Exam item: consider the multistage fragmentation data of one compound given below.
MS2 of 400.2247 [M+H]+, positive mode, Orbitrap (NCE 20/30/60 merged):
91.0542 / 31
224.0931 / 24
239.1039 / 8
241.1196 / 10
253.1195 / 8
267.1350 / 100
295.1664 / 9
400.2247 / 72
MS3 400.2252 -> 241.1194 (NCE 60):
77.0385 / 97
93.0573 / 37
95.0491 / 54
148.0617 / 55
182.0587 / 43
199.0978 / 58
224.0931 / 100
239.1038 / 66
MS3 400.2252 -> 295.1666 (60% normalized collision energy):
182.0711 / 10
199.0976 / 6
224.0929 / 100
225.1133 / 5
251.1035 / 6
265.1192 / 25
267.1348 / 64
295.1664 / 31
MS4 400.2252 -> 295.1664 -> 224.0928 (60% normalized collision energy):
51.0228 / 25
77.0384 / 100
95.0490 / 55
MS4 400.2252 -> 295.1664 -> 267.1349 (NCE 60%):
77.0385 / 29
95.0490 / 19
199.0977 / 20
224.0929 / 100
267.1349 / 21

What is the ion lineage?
C23H26N7+ -(C11H13N)-> C12H13N6+
C23H26N7+ -(C7H7N)-> C16H19N6+ -(C4H9N)-> C12H10N5+
C23H26N7+ -(C7H7N)-> C16H19N6+ -(C2H4)-> C14H15N6+
Identify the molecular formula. C23H25N7. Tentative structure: Cn1ncc2c(Nc3ccccc3)nc(N3CCN(Cc4ccccc4)CC3)nc21.
